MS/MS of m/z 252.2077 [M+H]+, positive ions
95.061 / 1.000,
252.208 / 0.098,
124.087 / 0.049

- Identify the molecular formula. C14H25N3O
- Compound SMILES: Cn1nccc1CNCC1CCOC1C(C)(C)C
- Structure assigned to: {[(2S,3R)-2-tert-butyloxolan-3-yl]methyl}[(1-methyl-1H-pyrazol-5-yl)methyl]amine
- Which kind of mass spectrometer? Bruker timsTOF Pro 2
- Energy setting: 20 eV
- Collision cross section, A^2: 160.6
